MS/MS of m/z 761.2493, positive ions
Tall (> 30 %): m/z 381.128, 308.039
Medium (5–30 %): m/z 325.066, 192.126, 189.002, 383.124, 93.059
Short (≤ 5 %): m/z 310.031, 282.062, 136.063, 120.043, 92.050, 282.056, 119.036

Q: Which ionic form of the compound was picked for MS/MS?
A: [2M+H]+
Q: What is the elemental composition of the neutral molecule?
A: C18H21FN2O4S
Q: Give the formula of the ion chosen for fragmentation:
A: C36H43F2N4O8S2+
Q: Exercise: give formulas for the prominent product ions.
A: 325.066 C14H14FN2O4S+, 308.039 C14H11FNO4S+, 192.126 C11H16N2O+, 189.002 C7H6FO3S+
Q: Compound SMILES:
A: c1cc(C(=O)NCC(C)C)ccc1NS(=O)(=O)c1ccc(OC)cc1F
Q: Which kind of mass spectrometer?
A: Bruker timsTOF Pro 2
Q: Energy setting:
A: 60 eV
Q: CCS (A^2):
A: 274.8
